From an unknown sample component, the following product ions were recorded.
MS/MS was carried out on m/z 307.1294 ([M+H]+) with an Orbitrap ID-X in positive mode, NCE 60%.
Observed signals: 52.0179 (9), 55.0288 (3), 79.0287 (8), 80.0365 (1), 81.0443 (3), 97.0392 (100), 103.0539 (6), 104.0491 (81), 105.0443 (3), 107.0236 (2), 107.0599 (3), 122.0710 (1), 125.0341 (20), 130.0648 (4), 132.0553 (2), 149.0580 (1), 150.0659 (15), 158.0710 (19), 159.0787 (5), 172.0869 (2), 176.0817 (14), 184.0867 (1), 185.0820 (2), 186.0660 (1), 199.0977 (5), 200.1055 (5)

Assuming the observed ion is [M+H]+, M is 307.1294 - 1.0073 = 306.1221 Da.
Q: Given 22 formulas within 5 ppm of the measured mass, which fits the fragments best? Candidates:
C15H18N2O5 +1.8 ppm, 76%
C12H19FN2O6 -1.9 ppm, 48%
C13H20F2N2O2S +2.5 ppm, 75%
C16H14N6O -2.6 ppm, 94%
C8H16ClFN10 -3.5 ppm, 61%
Note: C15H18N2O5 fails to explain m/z 158.0710, but C16H14N6O accounts for it as C9H8N3+.
Of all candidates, C16H14N6O explains the product ions best (-2.6 ppm, RDBE 13).
Explaining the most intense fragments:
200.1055 C11H12N4+, loss of C5H3N2O
199.0977 C11H11N4+, loss of C5H4N2O
159.0787 C9H9N3+, loss of C7H6N3O
158.0710 C9H8N3+, loss of C7H7N3O
150.0659 C7H8N3O+, loss of C9H7N3
79.0287 C4H3N2+, loss of C12H12N4O
52.0179 C3H2N+, loss of C13H13N5O
Which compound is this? [3-PHENYL-5,6-DIHYDRO[1,2,4]TRIAZOLO[4,3-A]PYRAZIN-7(8H)-YL](2-PYRAZINYL)METHANONE, C16H14N6O, SMILES O=C(c1cnccn1)N1CCn2c(nnc2-c2ccccc2)C1.
